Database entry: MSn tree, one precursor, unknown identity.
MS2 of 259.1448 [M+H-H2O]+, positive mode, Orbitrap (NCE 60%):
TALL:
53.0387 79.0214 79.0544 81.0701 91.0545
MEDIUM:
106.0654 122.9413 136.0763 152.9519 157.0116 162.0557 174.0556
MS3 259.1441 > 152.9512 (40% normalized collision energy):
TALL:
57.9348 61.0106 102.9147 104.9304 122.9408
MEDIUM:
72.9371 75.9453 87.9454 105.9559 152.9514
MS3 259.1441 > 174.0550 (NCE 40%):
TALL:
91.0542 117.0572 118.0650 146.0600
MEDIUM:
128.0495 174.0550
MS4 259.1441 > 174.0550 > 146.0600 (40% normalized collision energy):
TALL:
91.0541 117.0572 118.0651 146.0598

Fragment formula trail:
C15H19N2O2+ -(C5H11N)-> C10H8NO2+ -(CO)-> C9H8NO+
{"formula": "C15H20N2O3", "smiles": "O=C(NCCC1(O)CCC1)Nc1cccc2c1CCO2"}
